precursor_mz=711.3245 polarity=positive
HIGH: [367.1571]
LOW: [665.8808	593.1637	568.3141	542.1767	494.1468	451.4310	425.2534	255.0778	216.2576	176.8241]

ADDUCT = [2M+Na]+
FORMULA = C18H24N4OS
FRAGMENTS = 367.1571 C18H24N4NaOS+
NAME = 2-{[(4-aminoquinazolin-2-yl)methyl]sulfanyl}-1-(azepan-1-yl)propan-1-one
SMILES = CC(SCc1nc(N)c2ccccc2n1)C(=O)N1CCCCCC1
INSTRUMENT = Bruker timsTOF Pro 2
COLLISION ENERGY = 40 eV
CCS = 252.5
